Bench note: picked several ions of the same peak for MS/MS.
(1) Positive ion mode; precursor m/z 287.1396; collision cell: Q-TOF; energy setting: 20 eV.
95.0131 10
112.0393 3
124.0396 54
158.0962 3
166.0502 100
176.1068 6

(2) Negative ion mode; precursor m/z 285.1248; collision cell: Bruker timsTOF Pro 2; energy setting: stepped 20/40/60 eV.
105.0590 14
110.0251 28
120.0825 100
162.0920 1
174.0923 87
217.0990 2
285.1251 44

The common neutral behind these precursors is 286.1323 from 287.1396 as [M+H]+, 286.1321 from 285.1248 as [M-H]-.
{"formula": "C16H18N2O3", "fragments": "from the [M-H]- precursor, 174.0923 C11H12NO-, 120.0825 C8H10N-, 110.0251 C5H4NO2-, 105.0590 C7H7N-", "name": "N-(3-ethylphenyl)-3-[(furan-2-yl)formamido]propanamide", "smiles": "CCc1cccc(NC(=O)CCNC(=O)c2ccco2)c1"}
